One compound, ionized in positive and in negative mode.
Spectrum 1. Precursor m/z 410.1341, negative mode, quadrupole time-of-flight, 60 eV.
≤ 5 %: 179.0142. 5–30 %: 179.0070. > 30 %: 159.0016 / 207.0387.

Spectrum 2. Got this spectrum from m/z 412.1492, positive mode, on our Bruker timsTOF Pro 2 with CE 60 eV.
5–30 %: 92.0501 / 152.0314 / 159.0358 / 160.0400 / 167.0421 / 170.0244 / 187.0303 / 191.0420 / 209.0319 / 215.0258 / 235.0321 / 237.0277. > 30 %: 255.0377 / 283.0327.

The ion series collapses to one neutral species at 411.1414 from 410.1341 as [M-H]-, 411.1419 from 412.1492 as [M+H]+.
Formula: C19H20F3N3O4. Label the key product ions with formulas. from the [M-H]- precursor, 207.0387 C7H6F3N2O2-, 179.0070 C5H2F3N2O2-, 159.0016 C5HF2N2O2-. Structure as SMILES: CCOC(=O)c1cnn(-c2ccc(C(=O)NCC3CCOC3)cc2)c1C(F)(F)F.
